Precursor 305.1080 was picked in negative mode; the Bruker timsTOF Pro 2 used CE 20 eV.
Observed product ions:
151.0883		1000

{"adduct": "[M-H]-", "neutral_mass": "306.1150", "candidate_formulas": "C14H18N4O2S (+0.8 ppm), C9H13F3N8O (-3.8 ppm), C13H23ClN2O2S (-5.2 ppm); 42 CHNOPSFCl formulas within 10 ppm", "formula": "C14H18N4O2S", "fragments": "151.0883 C8H11N2O-", "rdbe": "8", "smiles": "C(=O)(NCc1cnc(C)s1)NCc1c(C)cc(C)[nH]c1=O"}
